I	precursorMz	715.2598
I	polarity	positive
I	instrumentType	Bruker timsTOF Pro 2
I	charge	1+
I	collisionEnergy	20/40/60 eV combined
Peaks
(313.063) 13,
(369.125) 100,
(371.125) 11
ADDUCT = [2M+Na]+
FORMULA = C18H22N2O3S
PRECURSOR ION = C36H44N4NaO6S2+
